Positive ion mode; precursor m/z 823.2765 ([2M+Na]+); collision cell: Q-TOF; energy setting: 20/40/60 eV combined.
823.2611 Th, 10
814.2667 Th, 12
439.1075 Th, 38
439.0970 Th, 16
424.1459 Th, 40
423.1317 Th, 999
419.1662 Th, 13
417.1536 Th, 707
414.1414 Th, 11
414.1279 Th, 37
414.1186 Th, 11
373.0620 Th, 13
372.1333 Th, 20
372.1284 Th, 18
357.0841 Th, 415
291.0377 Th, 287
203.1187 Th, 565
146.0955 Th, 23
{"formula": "C24H20N2O4", "rdbe": "16", "smiles": "C12C(=O)N(c3cccc(N4C(=O)C5C6C=CC(C6)C5C4=O)c3)C(=O)C1C1C=CC2C1"}
